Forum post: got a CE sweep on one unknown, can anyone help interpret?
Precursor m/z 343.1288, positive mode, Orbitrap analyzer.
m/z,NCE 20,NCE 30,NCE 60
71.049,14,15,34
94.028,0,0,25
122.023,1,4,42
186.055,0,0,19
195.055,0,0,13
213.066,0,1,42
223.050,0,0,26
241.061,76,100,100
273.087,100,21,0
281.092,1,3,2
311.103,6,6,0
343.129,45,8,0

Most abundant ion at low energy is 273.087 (C14H13N2O4+); at high energy it is 241.061 (C13H9N2O3+).
adduct: [M+H]+
fragments: 273.087 C14H13N2O4+; 241.061 C13H9N2O3+; 223.050 C13H7N2O2+; 213.066 C12H9N2O2+; 195.055 C12H7N2O+; 122.023 C6H4NO2+; 94.028 C5H4NO+; 71.049 C4H7O+
formula: C18H18N2O5
smiles: COC(=O)c1ccccc1NC(=O)c1ccnc(OC2CCOC2)c1
